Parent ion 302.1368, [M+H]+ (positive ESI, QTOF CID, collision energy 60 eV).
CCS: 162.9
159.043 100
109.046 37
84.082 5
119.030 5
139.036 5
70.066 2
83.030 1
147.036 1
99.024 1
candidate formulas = C15H18F3NO2 (+1.9 ppm), C13H23N3OS2 (+4.2 ppm), C21H16FN (+9.5 ppm), C11H25Cl2N3O2 (-9.5 ppm); 34 CHNOPSFCl formulas within 10 ppm
formula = C15H18F3NO2
fragments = 159.043 C8H6F3+, 84.082 C5H10N+
smiles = O=C(O)C1CCCN1CCCc1ccc(C(F)(F)F)cc1
